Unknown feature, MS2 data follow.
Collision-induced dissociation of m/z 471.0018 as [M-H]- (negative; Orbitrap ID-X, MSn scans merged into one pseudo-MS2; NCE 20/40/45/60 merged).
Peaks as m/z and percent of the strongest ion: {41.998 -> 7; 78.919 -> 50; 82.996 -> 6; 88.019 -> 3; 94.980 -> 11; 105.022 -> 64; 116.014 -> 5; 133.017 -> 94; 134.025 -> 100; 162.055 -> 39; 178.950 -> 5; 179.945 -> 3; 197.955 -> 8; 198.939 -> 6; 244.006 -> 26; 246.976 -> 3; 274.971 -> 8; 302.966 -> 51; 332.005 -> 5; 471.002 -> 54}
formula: C21H17BrN2O4S
smiles: CCOc1cc(C=NNC(=O)c2ccc(Br)cc2)ccc1OC(=O)c1cccs1
